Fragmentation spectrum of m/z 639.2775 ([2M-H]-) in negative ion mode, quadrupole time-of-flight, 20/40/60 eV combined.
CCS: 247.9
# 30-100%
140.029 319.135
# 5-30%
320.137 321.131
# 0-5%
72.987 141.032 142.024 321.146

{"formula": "C14H20N6OS", "smiles": "CCC(NC(=O)Nc1nnc(C2CC2)s1)c1cnn(CC)c1", "name": "3-(5-cyclopropyl-1,3,4-thiadiazol-2-yl)-1-[1-(1-ethyl-1H-pyrazol-4-yl)propyl]urea"}
